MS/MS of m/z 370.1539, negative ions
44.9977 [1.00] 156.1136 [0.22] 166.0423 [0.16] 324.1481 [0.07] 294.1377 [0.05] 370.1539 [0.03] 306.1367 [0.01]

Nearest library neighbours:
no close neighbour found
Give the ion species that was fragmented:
[M+HCOO]-
What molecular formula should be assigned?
C16H24ClN3O2
Fragment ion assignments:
324.1481 C16H23ClN3O2-, 294.1377 C15H21ClN3O-, 166.0423 C9H9ClN-, 156.1136 C7H14N3O-
Structure, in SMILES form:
NC1CCCC1CNC(=O)NCC(CO)c1ccc(Cl)cc1
Instrument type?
Orbitrap ID-X
Energy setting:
NCE 20%
